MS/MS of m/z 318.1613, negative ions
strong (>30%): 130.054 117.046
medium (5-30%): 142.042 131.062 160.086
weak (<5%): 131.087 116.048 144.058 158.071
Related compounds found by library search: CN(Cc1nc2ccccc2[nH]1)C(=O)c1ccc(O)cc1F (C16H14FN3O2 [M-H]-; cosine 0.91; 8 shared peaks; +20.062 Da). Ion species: [M-H]-. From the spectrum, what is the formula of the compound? C20H21N3O. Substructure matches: amide; benzene ring; imidazole. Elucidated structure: c12ccccc1nc(CN(C)C(=O)C1(c3cccc(C)c3)CC1)[nH]2. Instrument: Bruker timsTOF Pro 2. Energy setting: 60 eV. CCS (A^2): 183.5.
